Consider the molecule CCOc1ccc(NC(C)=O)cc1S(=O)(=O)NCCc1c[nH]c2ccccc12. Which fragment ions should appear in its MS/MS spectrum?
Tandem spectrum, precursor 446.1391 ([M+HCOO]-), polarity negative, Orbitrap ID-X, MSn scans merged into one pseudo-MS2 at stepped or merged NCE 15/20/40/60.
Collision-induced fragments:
#mass|Intensity|ion
108.0213|21|
120.0450|16|C7H6NO-
121.0527|34|C7H7NO-
163.0500|41|
187.0167|20|
194.0808|17|
212.9960|55|
228.0196|30|
229.0272|63|C8H9N2O4S-
257.0589|100|C10H13N2O4S-
358.1214|16|
400.1316|95|C20H22N3O4S-
